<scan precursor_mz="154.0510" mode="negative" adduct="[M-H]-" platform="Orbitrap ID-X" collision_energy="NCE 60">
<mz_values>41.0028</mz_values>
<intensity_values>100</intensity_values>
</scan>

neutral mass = 155.0582
precursor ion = C7H8NO3-
formula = C7H9NO3
rdbe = 4
groups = carboxylic acid
smiles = CC(C)c1cc(C(=O)O)on1
